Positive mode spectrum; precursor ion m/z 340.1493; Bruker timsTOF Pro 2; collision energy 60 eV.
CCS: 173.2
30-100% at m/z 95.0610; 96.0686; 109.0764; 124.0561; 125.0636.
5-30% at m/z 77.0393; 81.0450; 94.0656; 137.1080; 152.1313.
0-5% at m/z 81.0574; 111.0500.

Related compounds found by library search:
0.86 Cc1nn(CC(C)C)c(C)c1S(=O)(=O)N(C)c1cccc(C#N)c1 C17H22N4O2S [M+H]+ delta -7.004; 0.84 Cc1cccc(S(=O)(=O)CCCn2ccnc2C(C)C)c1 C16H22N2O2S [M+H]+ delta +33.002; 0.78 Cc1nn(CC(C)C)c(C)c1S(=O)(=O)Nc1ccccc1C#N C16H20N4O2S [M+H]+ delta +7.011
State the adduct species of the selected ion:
[M+H]+
MolecularFormula:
C16H22FN3O2S
Annotated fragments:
152.1313 C9H16N2+; 124.0561 C7H7FN+; 109.0764 C6H9N2+; 96.0686 C5H8N2+; 94.0656 C6H8N+
Unsaturation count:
7
Assigned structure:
Cc1nn(CC(C)C)c(C)c1S(=O)(=O)N(C)c1ccccc1F
